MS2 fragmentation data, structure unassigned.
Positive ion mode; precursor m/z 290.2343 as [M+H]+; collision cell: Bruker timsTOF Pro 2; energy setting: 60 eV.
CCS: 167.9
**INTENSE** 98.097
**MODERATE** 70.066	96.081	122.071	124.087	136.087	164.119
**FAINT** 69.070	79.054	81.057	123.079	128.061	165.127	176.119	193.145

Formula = C16H27N5
Smiles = C1CC(c2nnc3n2CCC3)CN(CC2CCNCC2)C1
